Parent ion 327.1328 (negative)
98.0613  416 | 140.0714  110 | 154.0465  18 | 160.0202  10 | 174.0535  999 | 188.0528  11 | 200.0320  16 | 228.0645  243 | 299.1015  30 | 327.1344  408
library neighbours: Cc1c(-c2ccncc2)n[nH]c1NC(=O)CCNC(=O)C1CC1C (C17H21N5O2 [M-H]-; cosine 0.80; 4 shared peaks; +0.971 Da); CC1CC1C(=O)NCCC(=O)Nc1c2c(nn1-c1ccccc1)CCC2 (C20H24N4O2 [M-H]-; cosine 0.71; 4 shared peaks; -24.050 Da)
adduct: [M-H]-
formula: C16H19F3N2O2
smiles: CCN1CC(C(=O)Nc2ccc(C)c(C(F)(F)F)c2)CCC1=O
instrument: Bruker timsTOF Pro 2
collision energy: 40 eV
ccs: 179.1
